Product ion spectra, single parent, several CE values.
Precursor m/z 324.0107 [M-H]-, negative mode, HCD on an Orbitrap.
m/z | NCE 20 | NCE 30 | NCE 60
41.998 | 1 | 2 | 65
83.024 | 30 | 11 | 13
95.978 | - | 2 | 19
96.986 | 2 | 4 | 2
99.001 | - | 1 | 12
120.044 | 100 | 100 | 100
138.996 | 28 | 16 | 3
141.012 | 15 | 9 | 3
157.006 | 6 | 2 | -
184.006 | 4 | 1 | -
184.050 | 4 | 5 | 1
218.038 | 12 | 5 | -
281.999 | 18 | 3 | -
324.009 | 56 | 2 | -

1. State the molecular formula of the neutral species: C12H11N3O4S2
2. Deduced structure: CC(=O)Nc1ncc(S(=O)(=O)NC(=O)c2ccccc2)s1
